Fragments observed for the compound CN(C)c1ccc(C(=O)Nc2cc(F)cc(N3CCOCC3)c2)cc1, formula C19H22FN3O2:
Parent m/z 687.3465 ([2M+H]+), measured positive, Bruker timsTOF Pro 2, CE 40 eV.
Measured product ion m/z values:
122.098 16
148.078 13
344.177 100
Collision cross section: 256.0
